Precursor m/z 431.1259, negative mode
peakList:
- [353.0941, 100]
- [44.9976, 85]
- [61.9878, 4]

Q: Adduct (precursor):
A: [M+HCOO]-
Q: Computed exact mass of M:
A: 386.1278
Q: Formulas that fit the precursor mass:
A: C20H19FN2O5 (-0.3 ppm), C21H23O5P (-1.6 ppm), C21H23FN2S2 (-2.5 ppm), C19H22F3O3P (+4.7 ppm); 73 CHNOPSFCl formulas within 5 ppm
Q: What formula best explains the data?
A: C20H19FN2O5
Q: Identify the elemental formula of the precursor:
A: C21H20FN2O7-
Q: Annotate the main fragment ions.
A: 353.0941 C19H14FN2O4-, 44.9976 CHO2-
Q: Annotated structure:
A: N1(C(=O)OC)CCc2ccc(F)cc2C1C(=O)NCc1ccc2c(c1)OCO2
Q: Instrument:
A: Orbitrap ID-X
Q: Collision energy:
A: NCE 20
